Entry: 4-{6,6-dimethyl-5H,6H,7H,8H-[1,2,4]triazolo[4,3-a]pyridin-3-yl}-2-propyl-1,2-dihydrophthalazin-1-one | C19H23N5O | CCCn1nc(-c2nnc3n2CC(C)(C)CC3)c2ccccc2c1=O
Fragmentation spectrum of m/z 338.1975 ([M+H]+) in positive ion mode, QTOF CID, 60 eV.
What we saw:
(296.152 11) <C16H18N5O+>;(266.105 12) <C14H12N5O+>;(254.105 15) <C13H12N5O+>;(240.089 44) <C12H10N5O+>;(227.081 100) <C11H9N5O+>;(198.067 43);(187.062 5);(172.052 36);(171.056 12) <C10H7N2O+>;(159.057 8) <C9H7N2O+>;(154.031 29) <C10H4NO+>;(132.045 6);(130.031 29) <C8H4NO+>;(128.051 17);(116.051 10);(115.055 7);(103.055 10);(103.042 5)
Collision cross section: 184.0
